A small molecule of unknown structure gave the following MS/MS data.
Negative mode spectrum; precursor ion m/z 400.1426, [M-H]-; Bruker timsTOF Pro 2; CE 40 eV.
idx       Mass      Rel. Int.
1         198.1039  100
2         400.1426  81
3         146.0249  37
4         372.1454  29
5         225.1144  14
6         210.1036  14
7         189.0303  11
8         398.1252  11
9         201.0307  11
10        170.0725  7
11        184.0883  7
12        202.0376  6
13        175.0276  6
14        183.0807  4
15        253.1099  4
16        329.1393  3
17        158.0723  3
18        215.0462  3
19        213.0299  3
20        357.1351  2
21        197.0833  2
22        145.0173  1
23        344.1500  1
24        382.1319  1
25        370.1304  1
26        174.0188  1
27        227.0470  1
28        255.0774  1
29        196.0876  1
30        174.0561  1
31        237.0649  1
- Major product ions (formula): 372.1454 C21H18N5O2-, 225.1144 C13H13N4-, 210.1036 C13H12N3-, 201.0307 C10H5N2O3-, 198.1039 C12H12N3-, 189.0303 C9H5N2O3-, 170.0725 C10H8N3-, 146.0249 C8H4NO2-
- What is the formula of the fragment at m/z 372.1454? C21H18N5O2-
- What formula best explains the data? C22H19N5O3
- Degree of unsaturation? 16
- Known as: 5-[4-(3-phenyl-1H-1,2,4-triazol-5-yl)piperidine-1-carbonyl]-2,3-dihydro-1H-isoindole-1,3-dione
- What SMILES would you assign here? C1(c2nc(-c3ccccc3)n[nH]2)CCN(C(=O)c2ccc3c(c2)C(=O)NC3=O)CC1
